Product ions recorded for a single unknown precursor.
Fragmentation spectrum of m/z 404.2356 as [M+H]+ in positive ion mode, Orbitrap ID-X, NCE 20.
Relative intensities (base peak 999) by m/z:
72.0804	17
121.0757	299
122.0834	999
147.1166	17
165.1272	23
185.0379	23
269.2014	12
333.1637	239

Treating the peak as [M+H]+ leaves a neutral of 404.2356 - 1.0073 = 403.2283 Da.
36 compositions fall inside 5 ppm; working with C22H33N3O2S (-2.5 ppm; RDBE 8).
Annotated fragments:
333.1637 C18H25N2O2S+, loss of pyrrolidine (C4H9N)
122.0834 C7H10N2+, loss of C15H24NO2S
121.0757 C7H9N2+, loss of C15H25NO2S
Fragment-to-structure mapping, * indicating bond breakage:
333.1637 *C(CNS(=O)(=O)c1c(C)c(C)c(C)c(C)c1C)c1cccn1C
122.0834 *NCC(*)c1cccn1C
121.0757 *NCC(*)c1cccn1C
What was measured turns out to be Cc1c(C)c(C)c(S(=O)(=O)NCC(c2cccn2C)N2CCCC2)c(C)c1C, i.e. C22H33N3O2S.
